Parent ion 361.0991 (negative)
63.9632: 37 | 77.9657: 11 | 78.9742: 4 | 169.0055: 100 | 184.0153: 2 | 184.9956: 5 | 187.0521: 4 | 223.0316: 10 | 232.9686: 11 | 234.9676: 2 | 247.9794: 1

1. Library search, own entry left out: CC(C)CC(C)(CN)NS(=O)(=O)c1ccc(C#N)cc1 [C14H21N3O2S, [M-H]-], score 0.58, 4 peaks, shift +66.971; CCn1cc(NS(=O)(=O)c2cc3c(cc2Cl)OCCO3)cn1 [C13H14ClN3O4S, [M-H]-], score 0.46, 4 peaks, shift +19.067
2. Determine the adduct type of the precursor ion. [M-H]-
3. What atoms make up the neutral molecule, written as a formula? C15H23ClN2O4S
4. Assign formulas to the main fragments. 232.9686 C8H6ClO4S-; 169.0055 C8H6ClO2-; 63.9632 O2S-
5. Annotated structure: COC(=O)c1cc(Cl)cc(S(=O)(=O)NC(C)(CN)CC(C)C)c1
6. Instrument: Bruker timsTOF Pro 2
7. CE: 60 eV
8. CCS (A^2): 183.5
